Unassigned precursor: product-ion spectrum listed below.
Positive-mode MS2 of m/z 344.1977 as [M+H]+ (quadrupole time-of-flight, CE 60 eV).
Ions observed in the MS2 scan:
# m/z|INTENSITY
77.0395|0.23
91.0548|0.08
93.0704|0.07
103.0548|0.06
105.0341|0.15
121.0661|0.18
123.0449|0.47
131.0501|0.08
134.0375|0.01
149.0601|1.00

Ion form [M+H]+; neutral M computed as 344.1977 - 1.0073 = 343.1904.
At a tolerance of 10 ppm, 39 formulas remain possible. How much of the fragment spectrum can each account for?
C12H25N9OS +0.4 ppm, 100%
C16H26FN3O4 -0.9 ppm, 100%
C19H25N3O3 +2.4 ppm, 100%
C13H26N7O2P +5.4 ppm, 100%
C12H22FN9O2 +6.9 ppm, 100%
Parsimony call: C19H25N3O3 (+2.4 ppm, RDBE 9) beats C12H25N9OS, which covers the fragments equally but needs more heteroatom kinds.
Interpretation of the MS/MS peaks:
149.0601 C9H9O2+, loss of C10H17N3O
131.0501 C9H7O+, loss of C10H19N3O2
123.0449 C7H7O2+, loss of C12H19N3O
121.0661 C8H9O+, loss of C11H17N3O2
105.0341 C7H5O+, loss of C12H21N3O2
103.0548 C8H7+, loss of C11H19N3O3
93.0704 C7H9+, loss of C12H17N3O3
91.0548 C7H7+, loss of C12H19N3O3; benzyl/tropylium
77.0395 C6H5+, loss of C13H21N3O3; phenyl
So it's CCn1nccc1C1OCCC1CNCc1ccc2c(c1)OCCO2, which fits C19H25N3O3.
